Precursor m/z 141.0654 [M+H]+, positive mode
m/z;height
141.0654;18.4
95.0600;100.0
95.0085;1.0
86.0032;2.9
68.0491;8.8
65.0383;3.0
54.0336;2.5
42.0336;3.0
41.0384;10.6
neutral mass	140.0586
formula	C6H8N2O2
fragments	95.0600 C5H7N2+
rdbe	4
smiles	Cc1cnn(CC(=O)O)c1
instrument	Orbitrap ID-X
collision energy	NCE 20/30/60 merged
